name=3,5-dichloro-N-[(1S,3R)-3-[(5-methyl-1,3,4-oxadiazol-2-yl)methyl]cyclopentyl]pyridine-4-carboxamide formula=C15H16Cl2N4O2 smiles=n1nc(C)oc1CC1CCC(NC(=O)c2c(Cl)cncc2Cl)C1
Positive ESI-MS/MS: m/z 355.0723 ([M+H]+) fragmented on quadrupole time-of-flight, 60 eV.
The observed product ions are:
Intense (30-100%): [67.0546 / 99.0557 / 109.9798 / 118.9456 / 145.9561 / 173.9513]
Moderate (5-30%): [79.0546 / 81.0704]
